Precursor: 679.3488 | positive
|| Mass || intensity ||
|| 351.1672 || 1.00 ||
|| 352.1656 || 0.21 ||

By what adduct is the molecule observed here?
[2M+Na]+
Anyone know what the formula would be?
C19H24N2O3
Which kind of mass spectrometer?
Bruker timsTOF Pro 2
CE:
40 eV
CCS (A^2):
256.7
